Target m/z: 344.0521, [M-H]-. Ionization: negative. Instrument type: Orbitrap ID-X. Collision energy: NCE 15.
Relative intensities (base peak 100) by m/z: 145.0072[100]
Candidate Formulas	C13H13F2N3O4S (-0.3 ppm), C9H18ClFN5O2PS (+0.7 ppm), C8H16F4NO7P (-2.0 ppm), C16H12FN3O3S (+3.0 ppm), C14H14F3N3S2 (+3.6 ppm); 51 CHNOPSFCl formulas within 5 ppm
Formula	C13H13F2N3O4S
Precursor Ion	C13H12F2N3O4S-
Smiles	CN(C(C(=O)O)c1c(F)cccc1F)S(=O)(=O)c1cn(C)cn1
